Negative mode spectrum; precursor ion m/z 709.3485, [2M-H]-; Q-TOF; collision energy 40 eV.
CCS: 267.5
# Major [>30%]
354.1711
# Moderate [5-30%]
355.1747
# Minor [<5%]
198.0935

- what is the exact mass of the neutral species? 355.1784
- what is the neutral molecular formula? C21H25NO4
- SMILES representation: O=C(O)C(CNCc1cccc(Oc2ccccc2)c1)C1CCOCC1
